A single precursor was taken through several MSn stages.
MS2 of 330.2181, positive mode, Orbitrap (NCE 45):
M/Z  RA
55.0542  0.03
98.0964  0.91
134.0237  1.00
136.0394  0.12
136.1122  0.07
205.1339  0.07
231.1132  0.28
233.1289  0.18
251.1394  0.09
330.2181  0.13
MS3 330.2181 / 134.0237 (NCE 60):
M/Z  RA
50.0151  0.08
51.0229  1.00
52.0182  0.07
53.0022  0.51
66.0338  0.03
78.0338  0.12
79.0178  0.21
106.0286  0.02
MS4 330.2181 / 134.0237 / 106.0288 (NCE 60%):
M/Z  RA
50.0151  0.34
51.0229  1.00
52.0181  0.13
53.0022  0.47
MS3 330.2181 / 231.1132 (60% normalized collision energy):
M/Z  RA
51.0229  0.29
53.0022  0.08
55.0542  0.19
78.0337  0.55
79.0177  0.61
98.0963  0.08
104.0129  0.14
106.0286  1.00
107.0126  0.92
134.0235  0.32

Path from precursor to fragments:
C19H28N3O2+, minus C12H24N2 gives C7H4NO2+, minus CO gives C6H4NO+
C19H28N3O2+, minus C6H13N gives C13H15N2O2+
Question: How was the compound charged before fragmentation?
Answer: [M+H]+
Question: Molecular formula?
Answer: C19H27N3O2
Question: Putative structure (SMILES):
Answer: C1CCCN(C(=O)c2cncc(C(=O)N3CCCCCC3)c2)CC1
